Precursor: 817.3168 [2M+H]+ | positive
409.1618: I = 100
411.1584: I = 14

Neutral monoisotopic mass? 408.1541
Empirical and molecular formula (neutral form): C20H28N2O3S2
Instrument: Bruker timsTOF Pro 2
Which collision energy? 60 eV
Collision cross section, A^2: 285.5
